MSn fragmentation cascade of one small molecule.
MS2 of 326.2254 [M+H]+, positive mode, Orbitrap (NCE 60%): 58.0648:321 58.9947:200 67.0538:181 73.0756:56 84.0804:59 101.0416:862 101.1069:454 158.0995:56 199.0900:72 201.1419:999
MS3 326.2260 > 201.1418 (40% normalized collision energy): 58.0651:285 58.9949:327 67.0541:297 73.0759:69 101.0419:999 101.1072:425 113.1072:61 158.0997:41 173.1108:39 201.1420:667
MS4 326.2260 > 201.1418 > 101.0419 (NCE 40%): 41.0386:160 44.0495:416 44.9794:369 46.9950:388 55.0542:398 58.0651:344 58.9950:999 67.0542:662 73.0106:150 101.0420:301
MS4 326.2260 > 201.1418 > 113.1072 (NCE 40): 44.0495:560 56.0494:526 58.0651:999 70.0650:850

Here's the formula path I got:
C17H32N3OS+ -(C7H11NO)-> C10H21N2S+ -(C5H12N2)-> C5H9S+
C17H32N3OS+ -(C7H11NO)-> C10H21N2S+ -(C4H8S)-> C6H13N2+
- Elemental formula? C17H31N3OS
- Name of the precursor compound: N-cyclohexyl-4-(thian-4-yl)-1,4-diazepane-1-carboxamide
- What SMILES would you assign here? O=C(NC1CCCCC1)N1CCCN(C2CCSCC2)CC1
